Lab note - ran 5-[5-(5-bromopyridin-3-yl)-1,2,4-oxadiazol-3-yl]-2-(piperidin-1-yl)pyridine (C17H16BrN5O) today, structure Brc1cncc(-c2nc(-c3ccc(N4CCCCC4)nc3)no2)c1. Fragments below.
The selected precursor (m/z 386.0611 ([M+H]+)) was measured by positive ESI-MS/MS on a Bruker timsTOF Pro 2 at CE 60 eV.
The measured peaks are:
Peak	Ion m/z	RA	ion
1	132.056	16
2	136.051	21
3	148.051	100	C7H6N3O+
4	155.944	41	C5H3BrN+
5	174.066	26
6	183.940	27
7	202.098	25
8	204.114	31
9	329.999	18	C13H9BrN5O+
